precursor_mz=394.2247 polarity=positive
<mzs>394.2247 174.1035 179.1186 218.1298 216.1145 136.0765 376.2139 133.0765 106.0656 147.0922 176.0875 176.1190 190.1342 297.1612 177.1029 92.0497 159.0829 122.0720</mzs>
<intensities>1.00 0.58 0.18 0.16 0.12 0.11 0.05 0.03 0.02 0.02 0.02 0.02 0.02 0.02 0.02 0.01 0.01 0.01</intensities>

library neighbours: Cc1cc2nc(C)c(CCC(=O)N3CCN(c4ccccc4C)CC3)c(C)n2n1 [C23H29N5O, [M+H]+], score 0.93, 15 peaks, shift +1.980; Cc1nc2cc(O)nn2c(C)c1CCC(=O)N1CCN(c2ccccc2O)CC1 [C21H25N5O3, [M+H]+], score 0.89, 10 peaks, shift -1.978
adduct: [M+H]+
neutral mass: 393.2165
candidate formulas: C22H27N5O2 (+2.4 ppm), C19H28F5N3 (-7.4 ppm), C16H31F4NO5 (+9.1 ppm), C22H32FNO2S (+9.3 ppm), C14H26F3N9O (-9.7 ppm); 45 CHNOPSFCl formulas within 10 ppm
formula: C22H27N5O2
smiles: Cc1cc2nc(C)c(CCC(=O)N3CCN(c4ccccc4O)CC3)c(C)n2n1
instrument: Bruker timsTOF Pro 2
collision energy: stepped 20/40/60 eV
ccs: 198.7
